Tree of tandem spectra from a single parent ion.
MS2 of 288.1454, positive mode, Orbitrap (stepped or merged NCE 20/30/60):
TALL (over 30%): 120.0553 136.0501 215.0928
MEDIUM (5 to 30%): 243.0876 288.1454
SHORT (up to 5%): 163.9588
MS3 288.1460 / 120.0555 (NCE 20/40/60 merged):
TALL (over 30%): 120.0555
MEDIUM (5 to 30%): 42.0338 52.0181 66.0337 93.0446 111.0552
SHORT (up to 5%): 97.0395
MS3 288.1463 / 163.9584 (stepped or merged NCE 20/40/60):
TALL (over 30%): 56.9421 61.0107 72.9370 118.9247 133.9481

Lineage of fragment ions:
C14H18N5O2+, minus C8H12N2O2 gives C6H6N3+
1. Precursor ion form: [M+H]+
2. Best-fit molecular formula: C14H17N5O2
3. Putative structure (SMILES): CN(C)C(=O)C1CCCN1C(=O)c1nccn2ccnc12
